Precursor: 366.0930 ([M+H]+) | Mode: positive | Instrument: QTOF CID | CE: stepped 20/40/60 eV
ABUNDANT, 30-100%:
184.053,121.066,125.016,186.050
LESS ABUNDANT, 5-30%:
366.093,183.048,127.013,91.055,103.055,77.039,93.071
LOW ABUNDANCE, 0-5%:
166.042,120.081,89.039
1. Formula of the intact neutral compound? C18H20ClNO3S
2. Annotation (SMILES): CC(c1ccc(S(C)(=O)=O)cc1)N(C)C(=O)Cc1ccccc1Cl
